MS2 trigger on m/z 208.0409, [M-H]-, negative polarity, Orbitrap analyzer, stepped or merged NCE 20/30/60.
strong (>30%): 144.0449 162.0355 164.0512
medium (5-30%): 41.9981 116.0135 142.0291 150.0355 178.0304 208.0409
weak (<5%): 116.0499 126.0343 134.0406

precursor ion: C10H7FNO3-
fragments: 164.0512 C9H7FNO-, 162.0355 C9H5FNO-, 144.0449 C9H6NO-
diagnostic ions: 41.9981 = cyanate
formula: C10H8FNO3
smiles: OC(=O)c1cc2c(cc1F)NC(=O)CC2
name: 7-fluoro-2-oxo-1,2,3,4-tetrahydroquinoline-6-carboxylic acid
